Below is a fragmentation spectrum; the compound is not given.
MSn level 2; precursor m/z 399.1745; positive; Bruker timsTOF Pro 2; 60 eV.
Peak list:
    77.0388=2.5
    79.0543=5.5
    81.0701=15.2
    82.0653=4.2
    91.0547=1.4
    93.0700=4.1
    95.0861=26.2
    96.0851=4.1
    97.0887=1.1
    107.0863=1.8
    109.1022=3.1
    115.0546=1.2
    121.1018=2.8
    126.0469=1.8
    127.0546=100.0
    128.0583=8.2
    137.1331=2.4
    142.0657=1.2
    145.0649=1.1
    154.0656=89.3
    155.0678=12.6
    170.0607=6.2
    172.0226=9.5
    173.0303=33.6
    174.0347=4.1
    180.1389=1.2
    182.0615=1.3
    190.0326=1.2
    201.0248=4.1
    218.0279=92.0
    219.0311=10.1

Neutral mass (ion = [M+H]+): 399.1745 - 1.0073 = 398.1672 Da.
Formula: C22H26N2O3S, +2.0 ppm, RDBE 11 (one of 117 candidates at 10 ppm).
Fragment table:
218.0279 C11H8NO2S+, loss of C11H19NO
173.0303 C10H7NS+, loss of C12H20NO3
154.0656 C11H8N+, loss of C11H19NO3S
127.0546 C10H7+, loss of C12H20N2O3S
95.0861 C7H11+, loss of C15H16N2O3S
Substructure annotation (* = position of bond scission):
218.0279 *CN1c2cccc3cccc(c23)S1(=O)=O
127.0546 *c1cccc2cccc(*)c12
Annotation: CC1(C)CC2CC(C)(CN2C(=O)CN2c3cccc4cccc(c34)S2(=O)=O)C1, C22H26N2O3S
